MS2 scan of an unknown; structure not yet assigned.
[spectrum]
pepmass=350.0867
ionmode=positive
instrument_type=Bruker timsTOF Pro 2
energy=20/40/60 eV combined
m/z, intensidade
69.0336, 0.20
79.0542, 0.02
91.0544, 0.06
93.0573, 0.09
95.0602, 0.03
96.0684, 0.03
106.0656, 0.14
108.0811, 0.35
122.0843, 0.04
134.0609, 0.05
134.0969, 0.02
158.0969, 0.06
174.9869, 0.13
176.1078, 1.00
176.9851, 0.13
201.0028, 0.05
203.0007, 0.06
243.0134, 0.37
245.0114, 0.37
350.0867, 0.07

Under [M+H]+, neutral M equals 350.0867 - 1.0073 = 349.0794 Da.
The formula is C16H20BrN3O (+1.3 ppm, RDBE 8).
The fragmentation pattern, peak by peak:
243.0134 C9H12BrN2O+, loss of C7H9N
176.1078 C11H14NO+, loss of C5H7BrN2
174.9869 C5H8BrN2+, loss of C11H13NO
108.0811 C7H10N+, loss of C9H11BrN2O
106.0656 C7H8N+, loss of C9H13BrN2O
93.0573 C6H7N+, loss of C10H14BrN2O
69.0336 C4H5O+, loss of C12H16BrN3
Q: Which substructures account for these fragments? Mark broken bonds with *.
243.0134 *C(=O)CC(C)n1nc(C)c(Br)c1C
176.1078 *C(C)CC(=O)Nc1ccc(C)cc1
174.9869 *n1nc(C)c(Br)c1C
108.0811 *Nc1ccc(C)cc1
This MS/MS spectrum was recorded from Cc1ccc(NC(=O)CC(C)n2nc(C)c(Br)c2C)cc1, which has the formula C16H20BrN3O.
